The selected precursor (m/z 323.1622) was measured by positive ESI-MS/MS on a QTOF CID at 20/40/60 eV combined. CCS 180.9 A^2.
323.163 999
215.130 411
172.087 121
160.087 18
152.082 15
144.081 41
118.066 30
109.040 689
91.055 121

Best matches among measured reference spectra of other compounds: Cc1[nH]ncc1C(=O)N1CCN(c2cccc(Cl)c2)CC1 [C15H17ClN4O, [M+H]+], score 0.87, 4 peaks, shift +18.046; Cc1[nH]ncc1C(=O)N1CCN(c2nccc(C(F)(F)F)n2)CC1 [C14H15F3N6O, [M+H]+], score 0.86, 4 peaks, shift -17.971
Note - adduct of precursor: [M+H]+
State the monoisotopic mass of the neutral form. 322.1542
What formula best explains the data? C17H18N6O
Precursor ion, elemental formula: C17H19N6O+
Compound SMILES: Cc1cc(C(=O)N2CCn3c(Cc4ccccc4)nnc3C2)[nH]n1
Molecule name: 5-{3-benzyl-5H,6H,7H,8H-[1,2,4]triazolo[4,3-a]pyrazine-7-carbonyl}-3-methyl-1H-pyrazole
